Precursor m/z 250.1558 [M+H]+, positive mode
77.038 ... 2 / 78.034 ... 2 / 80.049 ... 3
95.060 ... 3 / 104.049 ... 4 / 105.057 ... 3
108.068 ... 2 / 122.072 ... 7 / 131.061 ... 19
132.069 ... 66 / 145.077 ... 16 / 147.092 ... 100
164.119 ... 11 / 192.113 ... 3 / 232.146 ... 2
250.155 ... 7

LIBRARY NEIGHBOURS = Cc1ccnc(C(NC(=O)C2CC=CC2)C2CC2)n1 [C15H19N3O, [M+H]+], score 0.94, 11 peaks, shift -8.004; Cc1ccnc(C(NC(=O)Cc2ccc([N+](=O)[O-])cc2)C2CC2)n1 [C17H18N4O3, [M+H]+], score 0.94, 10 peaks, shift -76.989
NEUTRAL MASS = 249.1477
CANDIDATE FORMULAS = C10H20FN3O3 (-1.4 ppm), C13H19N3O2 (+3.2 ppm), C12H24ClNO2 (-4.1 ppm); 5 CHNOPSFCl formulas within 10 ppm
FORMULA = C13H19N3O2
NAME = N-[cyclopropyl(4-methylpyrimidin-2-yl)methyl]-3-methoxypropanamide
SMILES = COCCC(=O)NC(c1nccc(C)n1)C1CC1
INSTRUMENT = Bruker timsTOF Pro 2
COLLISION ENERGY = 20/40/60 eV combined
CCS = 154.6
